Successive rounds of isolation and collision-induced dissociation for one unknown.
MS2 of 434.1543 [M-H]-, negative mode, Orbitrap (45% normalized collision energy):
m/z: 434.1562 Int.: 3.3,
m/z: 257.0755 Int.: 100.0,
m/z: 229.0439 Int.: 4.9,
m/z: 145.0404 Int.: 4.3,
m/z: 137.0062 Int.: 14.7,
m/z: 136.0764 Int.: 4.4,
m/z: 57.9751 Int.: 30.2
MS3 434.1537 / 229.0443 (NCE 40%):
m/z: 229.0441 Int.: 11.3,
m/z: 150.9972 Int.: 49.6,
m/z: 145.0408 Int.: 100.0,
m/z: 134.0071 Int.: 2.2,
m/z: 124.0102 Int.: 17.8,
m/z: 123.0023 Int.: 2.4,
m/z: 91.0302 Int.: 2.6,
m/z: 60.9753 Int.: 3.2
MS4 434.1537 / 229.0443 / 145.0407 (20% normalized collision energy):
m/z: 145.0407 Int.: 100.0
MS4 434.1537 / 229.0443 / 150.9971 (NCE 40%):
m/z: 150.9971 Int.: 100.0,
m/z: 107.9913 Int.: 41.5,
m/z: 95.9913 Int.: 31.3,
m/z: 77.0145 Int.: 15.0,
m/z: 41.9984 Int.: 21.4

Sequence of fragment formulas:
C24H24N3O3S-, minus C12H15NO2 gives C12H9N2OS-, minus C6H6 gives C6H3N2OS-
FORMULA	C24H25N3O3S
SMILES	COc1ccccc1CCNC(=O)C1CCCc2sc(NC(=O)c3ccccc3)nc21
